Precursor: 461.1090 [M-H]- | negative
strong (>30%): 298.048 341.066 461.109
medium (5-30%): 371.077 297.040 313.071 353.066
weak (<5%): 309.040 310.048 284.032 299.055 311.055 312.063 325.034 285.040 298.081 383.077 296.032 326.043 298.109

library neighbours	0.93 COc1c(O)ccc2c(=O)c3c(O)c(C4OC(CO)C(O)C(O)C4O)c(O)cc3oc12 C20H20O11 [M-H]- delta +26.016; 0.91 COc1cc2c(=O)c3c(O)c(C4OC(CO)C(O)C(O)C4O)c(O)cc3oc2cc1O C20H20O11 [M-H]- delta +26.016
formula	C22H22O11
np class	Shikimates and Phenylpropanoids / Flavonoids
smiles	COc1cc(-c2cc(=O)c3c(O)c(C4OC(CO)C(O)C(O)C4O)c(O)cc3o2)ccc1O
name	Isoscoparin
instrument	Orbitrap ID-X
collision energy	stepped or merged NCE 20/45/60
